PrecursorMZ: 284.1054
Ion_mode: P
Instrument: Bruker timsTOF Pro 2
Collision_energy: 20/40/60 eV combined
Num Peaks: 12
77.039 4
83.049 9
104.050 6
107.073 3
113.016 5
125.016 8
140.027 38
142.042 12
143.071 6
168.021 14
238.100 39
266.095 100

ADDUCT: [M+H]+
NEUTRAL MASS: 283.0975
FORMULA: C14H18ClNO3
RDBE: 6
GROUPS: carboxylic acid; amide; benzene ring; aryl chloride
SMILES: Cc1ccc(NC(=O)CC(C)(C)CC(=O)O)cc1Cl
